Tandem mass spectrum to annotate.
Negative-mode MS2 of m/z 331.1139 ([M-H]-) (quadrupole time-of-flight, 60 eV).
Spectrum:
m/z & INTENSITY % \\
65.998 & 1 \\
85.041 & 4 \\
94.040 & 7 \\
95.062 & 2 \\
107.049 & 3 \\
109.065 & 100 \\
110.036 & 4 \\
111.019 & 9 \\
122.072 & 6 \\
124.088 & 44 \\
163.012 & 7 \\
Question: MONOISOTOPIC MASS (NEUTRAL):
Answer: 332.1209
Question: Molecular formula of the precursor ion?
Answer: C12H14F3N6O2-
Question: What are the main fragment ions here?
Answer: 163.012 C5H2F3N2O-, 124.088 C6H10N3-, 122.072 C6H8N3-, 110.036 C4H4N3O-, 94.040 C4H4N3-, 85.041 C3H5N2O-
Question: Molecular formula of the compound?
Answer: C12H15F3N6O2
Question: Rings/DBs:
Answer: 7
Question: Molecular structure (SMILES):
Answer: CCc1cc(NC(=O)NC(C)c2nc(C(F)(F)F)no2)n(C)n1
